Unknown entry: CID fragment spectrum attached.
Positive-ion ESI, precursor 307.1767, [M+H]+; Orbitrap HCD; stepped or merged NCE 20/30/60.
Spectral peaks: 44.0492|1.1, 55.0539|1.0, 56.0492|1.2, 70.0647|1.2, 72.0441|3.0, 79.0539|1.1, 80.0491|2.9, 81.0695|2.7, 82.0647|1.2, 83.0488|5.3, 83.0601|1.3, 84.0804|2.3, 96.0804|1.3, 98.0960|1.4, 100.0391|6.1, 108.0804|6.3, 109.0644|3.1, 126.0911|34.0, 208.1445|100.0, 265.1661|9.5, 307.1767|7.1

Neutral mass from [M+H]+: 307.1767 - 1.0073 = 306.1694 Da.
Considering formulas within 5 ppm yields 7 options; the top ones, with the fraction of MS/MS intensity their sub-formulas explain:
C15H22N4O3 +0.8 ppm, 100%
C12H23FN4O4 -3.0 ppm, 46%
C10H23ClN8O +3.6 ppm, 97%
C9H23N8O2P +4.1 ppm, 100%
C13H27N2O4P -4.6 ppm, 41%
Tied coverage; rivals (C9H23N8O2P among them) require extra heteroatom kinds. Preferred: C15H22N4O3, +0.8 ppm, RDBE 7.
Interpretation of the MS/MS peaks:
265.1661 C13H21N4O2+, loss of ketene (C2H2O)
208.1445 C11H18N3O+, loss of C4H5NO2
126.0911 C7H12NO+, loss of C8H11N3O2
108.0804 C7H10N+, loss of C8H13N3O3
100.0391 C4H6NO2+, loss of C11H17N3O
Q: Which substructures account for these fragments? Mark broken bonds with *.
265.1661 *NCC(=O)N1CCCC(Cc2nc(C3CC3)no2)C1
208.1445 *N1CCCC(Cc2nc(C3CC3)no2)C1
100.0391 *C(=O)CNC(C)=O
Match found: C15H22N4O3 / C1C(Cc2nc(C3CC3)no2)CCCN1C(=O)CNC(C)=O
